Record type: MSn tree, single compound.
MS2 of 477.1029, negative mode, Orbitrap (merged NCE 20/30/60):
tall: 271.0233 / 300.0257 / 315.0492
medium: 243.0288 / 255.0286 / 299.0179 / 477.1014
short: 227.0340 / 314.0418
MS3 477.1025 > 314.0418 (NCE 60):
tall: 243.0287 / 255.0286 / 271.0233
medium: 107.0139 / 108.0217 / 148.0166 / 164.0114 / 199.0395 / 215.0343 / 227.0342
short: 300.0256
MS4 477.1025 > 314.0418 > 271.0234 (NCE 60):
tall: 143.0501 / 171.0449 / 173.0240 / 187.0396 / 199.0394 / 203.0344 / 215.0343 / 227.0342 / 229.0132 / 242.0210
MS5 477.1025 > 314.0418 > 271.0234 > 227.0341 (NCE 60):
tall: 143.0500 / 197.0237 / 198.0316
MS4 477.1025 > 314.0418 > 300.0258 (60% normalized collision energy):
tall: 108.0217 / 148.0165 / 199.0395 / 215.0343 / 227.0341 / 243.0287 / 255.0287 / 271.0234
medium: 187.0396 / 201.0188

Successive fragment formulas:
C22H21O12- -(C6H11O5)-> C16H10O7- -(C2H3O)-> C14H7O6- -(CO2)-> C13H7O4-
C22H21O12- -(C6H11O5)-> C16H10O7- -(CH2)-> C15H8O7-
Q: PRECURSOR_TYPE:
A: [M-H]-
Q: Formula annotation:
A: C22H22O12
Q: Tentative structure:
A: COc1c(-c2ccc(O)c(OC3OC(CO)C(O)C(O)C3O)c2)oc2cc(O)cc(O)c2c1=O
